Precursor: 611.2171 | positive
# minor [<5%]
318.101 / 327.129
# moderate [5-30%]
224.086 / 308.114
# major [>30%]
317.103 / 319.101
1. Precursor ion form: [2M+Na]+
2. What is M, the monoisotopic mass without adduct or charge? 294.1135
3. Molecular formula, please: C15H19ClN2O2
4. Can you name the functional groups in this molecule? amide, benzene ring, piperidine, aryl chloride
5. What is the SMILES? Cc1ccc(C(=O)N2CCCC(CC(N)=O)C2)c(Cl)c1
6. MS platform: Bruker timsTOF Pro 2
7. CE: 60 eV
8. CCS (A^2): 238.7
